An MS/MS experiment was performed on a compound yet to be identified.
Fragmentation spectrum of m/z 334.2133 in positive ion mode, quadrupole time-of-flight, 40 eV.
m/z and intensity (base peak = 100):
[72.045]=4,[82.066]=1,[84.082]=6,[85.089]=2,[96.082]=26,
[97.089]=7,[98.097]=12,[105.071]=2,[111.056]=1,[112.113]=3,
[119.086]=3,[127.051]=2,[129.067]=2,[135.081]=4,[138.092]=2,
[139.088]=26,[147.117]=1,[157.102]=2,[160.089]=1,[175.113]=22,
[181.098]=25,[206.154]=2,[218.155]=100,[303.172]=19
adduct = [M+H]+
formula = C18H27N3O3
name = 1-{3-[4-(2,5-dimethylphenoxy)piperidin-1-yl]propanoyl}-3-methylurea
smiles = CNC(=O)NC(=O)CCN1CCC(Oc2cc(C)ccc2C)CC1
